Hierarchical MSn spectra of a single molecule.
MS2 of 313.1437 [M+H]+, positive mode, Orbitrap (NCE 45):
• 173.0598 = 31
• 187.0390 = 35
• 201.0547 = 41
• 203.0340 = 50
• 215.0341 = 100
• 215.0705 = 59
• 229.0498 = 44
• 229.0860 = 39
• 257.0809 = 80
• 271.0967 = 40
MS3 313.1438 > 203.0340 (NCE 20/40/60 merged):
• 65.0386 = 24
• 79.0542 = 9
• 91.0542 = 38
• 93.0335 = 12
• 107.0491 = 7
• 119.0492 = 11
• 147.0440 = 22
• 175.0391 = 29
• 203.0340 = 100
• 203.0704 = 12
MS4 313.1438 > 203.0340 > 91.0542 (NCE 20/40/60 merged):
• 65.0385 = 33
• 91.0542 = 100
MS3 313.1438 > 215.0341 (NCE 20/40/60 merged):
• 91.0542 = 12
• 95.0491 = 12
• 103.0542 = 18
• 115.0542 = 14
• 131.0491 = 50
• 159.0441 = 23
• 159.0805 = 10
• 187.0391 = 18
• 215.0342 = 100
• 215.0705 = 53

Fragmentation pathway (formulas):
C19H21O4+ -(C8H14)-> C11H7O4+
C19H21O4+ -(C7H14)-> C12H7O4+
Elemental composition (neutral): C19H20O4. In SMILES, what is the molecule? C=CC(C)(C)c1c2c(c(O)c3ccc(=O)oc13)C=CC(C)(C)O2. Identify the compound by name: nor-Dentatin.
